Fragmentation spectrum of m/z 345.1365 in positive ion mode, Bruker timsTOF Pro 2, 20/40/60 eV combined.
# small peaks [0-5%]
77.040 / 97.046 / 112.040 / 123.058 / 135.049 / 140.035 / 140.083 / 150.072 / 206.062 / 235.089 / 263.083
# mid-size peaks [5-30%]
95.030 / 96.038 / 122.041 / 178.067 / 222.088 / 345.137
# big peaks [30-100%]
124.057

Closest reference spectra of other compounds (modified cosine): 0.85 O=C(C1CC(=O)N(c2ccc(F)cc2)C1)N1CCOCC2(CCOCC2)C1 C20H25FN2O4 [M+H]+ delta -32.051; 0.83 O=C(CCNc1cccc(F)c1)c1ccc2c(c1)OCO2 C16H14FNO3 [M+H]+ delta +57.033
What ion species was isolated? [M+H]+
Determine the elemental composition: C17H17FN4O3
The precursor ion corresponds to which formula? C17H18FN4O3+
Fragment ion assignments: 235.089 C12H12FN2O2+; 222.088 C10H12N3O3+; 178.067 C10H9FNO+; 150.072 C9H9FN+; 124.057 C7H7FN+; 122.041 C7H5FN+; 97.046 C6H6F+; 95.030 C6H4F+
2D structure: O=C(NCc1nc(C2CC2)no1)C1CC(=O)N(c2ccc(F)cc2)C1
